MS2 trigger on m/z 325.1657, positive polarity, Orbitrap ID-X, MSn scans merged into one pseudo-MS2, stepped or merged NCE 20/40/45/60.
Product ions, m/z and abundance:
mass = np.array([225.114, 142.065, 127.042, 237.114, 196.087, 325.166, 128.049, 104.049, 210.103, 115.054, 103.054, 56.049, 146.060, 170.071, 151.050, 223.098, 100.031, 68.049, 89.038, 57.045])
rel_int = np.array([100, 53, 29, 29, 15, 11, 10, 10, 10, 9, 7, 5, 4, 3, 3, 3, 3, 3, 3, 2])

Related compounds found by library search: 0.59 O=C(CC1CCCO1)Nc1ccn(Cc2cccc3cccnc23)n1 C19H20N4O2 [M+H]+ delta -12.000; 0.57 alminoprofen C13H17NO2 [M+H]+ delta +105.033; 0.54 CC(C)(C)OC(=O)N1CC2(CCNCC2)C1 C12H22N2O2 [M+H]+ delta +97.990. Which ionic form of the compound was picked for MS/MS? [M+H]+. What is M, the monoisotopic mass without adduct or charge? 324.1586. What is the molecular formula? C18H20N4O2. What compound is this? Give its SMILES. CN(CC1COCCO1)c1cc(-c2ccccc2)nc2ccnn12.
